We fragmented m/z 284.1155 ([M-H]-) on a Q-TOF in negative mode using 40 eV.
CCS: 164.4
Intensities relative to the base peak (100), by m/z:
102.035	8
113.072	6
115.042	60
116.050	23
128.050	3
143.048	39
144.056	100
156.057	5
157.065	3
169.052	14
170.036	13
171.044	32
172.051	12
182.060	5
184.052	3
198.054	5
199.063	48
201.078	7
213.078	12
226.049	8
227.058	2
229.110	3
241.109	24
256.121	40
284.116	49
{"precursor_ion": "C14H14N5O2-", "formula": "C14H15N5O2", "groups": "amide; lactam; pyridine; pyrazole", "name": "4-[3-(pyridin-4-yl)-1H-pyrazole-4-carbonyl]-1,4-diazepan-2-one", "smiles": "O=C1CN(C(=O)c2cn[nH]c2-c2ccncc2)CCCN1"}
